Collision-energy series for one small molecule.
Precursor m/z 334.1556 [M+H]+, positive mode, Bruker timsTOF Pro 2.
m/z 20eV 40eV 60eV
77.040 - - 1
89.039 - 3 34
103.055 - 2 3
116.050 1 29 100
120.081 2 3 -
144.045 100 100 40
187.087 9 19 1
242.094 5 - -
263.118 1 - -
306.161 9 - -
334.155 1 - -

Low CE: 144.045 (C9H6NO+) most intense. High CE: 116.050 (C8H6N+) most intense.
{"fragments": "187.087 C11H11N2O+, 144.045 C9H6NO+, 116.050 C8H6N+, 89.039 C7H5+", "formula": "C20H19N3O2", "smiles": "N1CCN(C(=O)c2cccc(CC#N)c2)C(c2ccccc2C)C1=O"}
